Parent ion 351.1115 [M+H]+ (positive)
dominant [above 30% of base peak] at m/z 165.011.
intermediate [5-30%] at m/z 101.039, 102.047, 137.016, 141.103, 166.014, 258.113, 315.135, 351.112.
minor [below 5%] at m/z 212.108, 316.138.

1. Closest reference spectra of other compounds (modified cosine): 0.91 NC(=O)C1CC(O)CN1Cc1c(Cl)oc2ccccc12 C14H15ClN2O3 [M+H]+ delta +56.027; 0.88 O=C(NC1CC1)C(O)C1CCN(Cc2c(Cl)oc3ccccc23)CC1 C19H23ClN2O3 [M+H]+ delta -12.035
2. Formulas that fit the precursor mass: C18H14F4N2O (0.0 ppm), C17H19ClN2O4 (+2.5 ppm), C14H23ClN2O4S (-7.1 ppm), C9H24FN4O3PS2 (+8.8 ppm); 105 CHNOPSFCl formulas within 10 ppm
3. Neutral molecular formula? C17H19ClN2O4
4. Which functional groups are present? carboxylic acid, amide, tertiary amine, benzene ring, piperidine, furan, aryl chloride
5. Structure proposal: CNC(=O)C1CCC(C(=O)O)N(Cc2c(Cl)oc3ccccc23)C1
6. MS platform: Bruker timsTOF Pro 2
7. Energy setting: stepped 20/40/60 eV
8. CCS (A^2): 176.2
